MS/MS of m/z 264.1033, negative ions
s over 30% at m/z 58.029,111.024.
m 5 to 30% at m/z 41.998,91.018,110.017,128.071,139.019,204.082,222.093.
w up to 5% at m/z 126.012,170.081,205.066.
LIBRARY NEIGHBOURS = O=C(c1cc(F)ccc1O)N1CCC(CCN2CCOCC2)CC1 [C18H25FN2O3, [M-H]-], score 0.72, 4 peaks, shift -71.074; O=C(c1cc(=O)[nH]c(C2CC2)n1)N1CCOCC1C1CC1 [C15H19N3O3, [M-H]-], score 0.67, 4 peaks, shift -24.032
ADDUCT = [M-H]-
CANDIDATE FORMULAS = C17H15NO2 (+1.1 ppm), C10H15N7S (-1.5 ppm), C11H21Cl2N3 (-2.6 ppm), C14H16FNO3 (-3.2 ppm), C12H16ClN5 (+4.4 ppm); 11 CHNOPSFCl formulas within 5 ppm
FORMULA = C14H16FNO3
PRECURSOR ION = C14H15FNO3-
FRAGMENTS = 222.093 C12H13FNO2-; 205.066 C12H10FO2-; 204.082 C12H11FNO-; 128.071 C6H10NO2-; 91.018 C6H3O-; 58.029 C2H4NO-; 41.998 CNO-
SMILES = CC(=O)N1CCC(C(=O)c2cc(F)ccc2O)CC1
INSTRUMENT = Orbitrap ID-X
COLLISION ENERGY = 60% (normalized)
